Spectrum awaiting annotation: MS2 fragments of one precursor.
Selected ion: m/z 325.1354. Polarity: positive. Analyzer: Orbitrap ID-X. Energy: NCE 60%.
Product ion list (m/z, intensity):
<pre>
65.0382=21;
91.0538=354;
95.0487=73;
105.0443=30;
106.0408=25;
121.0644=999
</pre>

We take [M+H]+, so the intact neutral weighs 325.1354 - 1.0073 = 324.1281 Da.
Accurate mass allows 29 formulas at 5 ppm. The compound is C19H20N2OS (-4.7 ppm, 11 rings plus double bonds).
Main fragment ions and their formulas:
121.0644 C8H9O+, loss of C11H12N2S
95.0487 C6H7O+, loss of C13H14N2S
91.0538 C7H7+, loss of C12H14N2OS; benzyl/tropylium
Rough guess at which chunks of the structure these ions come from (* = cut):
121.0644 *Cc1ccccc1OC
95.0487 *Oc1ccccc1*
91.0538 *Cc1ccccc1*
The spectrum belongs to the C19H20N2OS compound COc1ccccc1CSc1nc2c(cc1C#N)CCCCC2.
